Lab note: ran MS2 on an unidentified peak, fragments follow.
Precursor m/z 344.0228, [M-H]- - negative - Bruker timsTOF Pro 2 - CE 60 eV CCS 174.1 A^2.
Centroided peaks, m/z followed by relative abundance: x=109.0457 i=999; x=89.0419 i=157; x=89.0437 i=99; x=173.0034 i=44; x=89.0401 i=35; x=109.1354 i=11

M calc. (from [M-H]-): 344.0228 + 1.0073 = 345.0301 Da
Mass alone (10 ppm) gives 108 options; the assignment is C14H13F2NO3S2, error -1.2 ppm, RDBE 8.
Given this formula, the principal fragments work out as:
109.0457 C7H6F-, loss of C7H6FNO3S2
89.0401 C7H5-, loss of C7H7F2NO3S2
The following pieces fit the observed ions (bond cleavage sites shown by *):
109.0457 *c1cc(C)ccc1F
89.0401 *c1ccc(C)cc1*
ID: N(c1ccc(S(C)=O)c(F)c1)S(=O)(=O)c1cc(C)ccc1F  FORMULA: C14H13F2NO3S2
